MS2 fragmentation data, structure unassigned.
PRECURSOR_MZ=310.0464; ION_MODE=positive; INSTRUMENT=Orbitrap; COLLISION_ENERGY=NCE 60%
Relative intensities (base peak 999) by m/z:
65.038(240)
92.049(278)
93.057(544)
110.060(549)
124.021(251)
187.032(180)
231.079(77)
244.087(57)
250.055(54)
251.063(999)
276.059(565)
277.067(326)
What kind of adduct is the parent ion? [M+H]+. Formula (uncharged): C16H11N3S2. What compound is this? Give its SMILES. N#Cc1ccc(-c2cccs2)nc1SCc1ccccn1.
